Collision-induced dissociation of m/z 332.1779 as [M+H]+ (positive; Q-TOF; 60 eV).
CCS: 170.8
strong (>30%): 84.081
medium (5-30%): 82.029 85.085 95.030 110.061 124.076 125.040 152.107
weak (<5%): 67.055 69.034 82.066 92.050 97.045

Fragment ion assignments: 152.107 C9H14NO+; 125.040 C7H6FO+; 110.061 C6H8NO+; 95.030 C6H4F+; 84.081 C5H10N+. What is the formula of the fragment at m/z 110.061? C6H8NO+. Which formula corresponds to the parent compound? C18H22FN3O2. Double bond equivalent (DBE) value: 9. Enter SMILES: O=C(CCCOc1ccc(F)cc1)N1CCCC(n2cccn2)C1.
